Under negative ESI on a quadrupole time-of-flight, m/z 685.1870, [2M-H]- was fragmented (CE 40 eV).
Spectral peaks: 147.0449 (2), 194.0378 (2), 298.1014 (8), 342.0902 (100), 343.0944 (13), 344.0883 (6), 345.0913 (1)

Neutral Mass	343.0975
Formula	C19H18ClNO3
Groups	carboxylic acid, amide, benzene ring, aryl chloride
Name	(2R)-2-{[2-(2-chlorophenyl)cyclopropyl]formamido}-3-phenylpropanoic acid
Smiles	c1ccc(C2CC2C(=O)NC(Cc2ccccc2)C(=O)O)c(Cl)c1
